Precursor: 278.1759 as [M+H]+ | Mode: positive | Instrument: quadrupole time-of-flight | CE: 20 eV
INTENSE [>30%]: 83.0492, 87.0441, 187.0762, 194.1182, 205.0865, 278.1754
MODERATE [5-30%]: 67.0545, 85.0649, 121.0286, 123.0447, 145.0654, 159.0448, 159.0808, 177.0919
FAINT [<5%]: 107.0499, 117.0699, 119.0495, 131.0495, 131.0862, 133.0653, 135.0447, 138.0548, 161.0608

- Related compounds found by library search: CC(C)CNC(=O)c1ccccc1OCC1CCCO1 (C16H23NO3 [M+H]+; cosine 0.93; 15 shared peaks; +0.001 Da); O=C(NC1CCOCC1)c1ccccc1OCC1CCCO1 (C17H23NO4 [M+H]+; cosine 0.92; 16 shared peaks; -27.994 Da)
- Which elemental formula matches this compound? C16H23NO3
- Anyone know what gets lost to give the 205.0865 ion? C4H11N
- Moieties: amide; benzene ring
- Structure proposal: CCC(C)NC(=O)c1ccccc1OCC1CCCO1
